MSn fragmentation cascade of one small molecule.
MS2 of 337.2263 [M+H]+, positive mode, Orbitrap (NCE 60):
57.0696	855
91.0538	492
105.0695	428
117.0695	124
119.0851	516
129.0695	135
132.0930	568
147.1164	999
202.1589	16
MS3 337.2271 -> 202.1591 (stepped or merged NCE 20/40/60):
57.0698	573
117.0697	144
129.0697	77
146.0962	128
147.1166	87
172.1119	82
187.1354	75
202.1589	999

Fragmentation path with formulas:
C22H29N2O+ -(C8H9NO)-> C14H20N+
1. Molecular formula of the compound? C22H28N2O
2. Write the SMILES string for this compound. CC(C=NNC(=O)Cc1ccccc1)Cc1ccc(C(C)(C)C)cc1
